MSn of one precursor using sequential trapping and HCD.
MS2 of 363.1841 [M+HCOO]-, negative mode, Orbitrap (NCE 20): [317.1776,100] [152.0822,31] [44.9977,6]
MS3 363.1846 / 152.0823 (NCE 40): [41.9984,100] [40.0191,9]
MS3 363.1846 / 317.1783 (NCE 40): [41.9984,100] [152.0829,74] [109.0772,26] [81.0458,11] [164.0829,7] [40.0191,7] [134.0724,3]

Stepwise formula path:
C18H24FN4O3-, minus C11H14FNO2 gives C7H10N3O-
C18H24FN4O3-, minus CH2O2 gives C17H22FN4O-
Question: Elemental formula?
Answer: C17H23FN4O
Question: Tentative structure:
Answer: CCCc1cc(C(=O)NCC(c2cccc(F)c2)N(C)C)n[nH]1
